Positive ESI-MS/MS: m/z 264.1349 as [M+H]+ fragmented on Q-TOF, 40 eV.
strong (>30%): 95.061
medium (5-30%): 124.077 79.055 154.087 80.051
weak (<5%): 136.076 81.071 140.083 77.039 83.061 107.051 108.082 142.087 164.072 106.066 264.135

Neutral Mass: 263.1270
Candidate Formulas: C13H17N3O3 (+2.4 ppm), C8H18ClN7O (+5.7 ppm), C8H17F4N3O2 (+7.3 ppm), C13H17F4N (-7.9 ppm), C13H20ClF2N (+9.1 ppm); 11 CHNOPSFCl formulas within 10 ppm
Formula: C13H17N3O3
Precursor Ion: C13H18N3O3+
Groups: carboxylic acid; amide; pyrrolidine; pyrazole
Smiles: Cc1cnn(CC(=O)N2C3CCC2C(C(=O)O)C3)c1
